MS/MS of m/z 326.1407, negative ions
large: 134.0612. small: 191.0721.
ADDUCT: [M-H]-
FORMULA: C19H21NO4
GROUPS: ester; amide; phenol; methoxy; benzene ring
SMILES: COC(=O)C(CNC(=O)c1ccccc1C)Cc1ccc(O)cc1
INSTRUMENT: Bruker timsTOF Pro 2
COLLISION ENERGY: 20 eV
CCS: 180.9
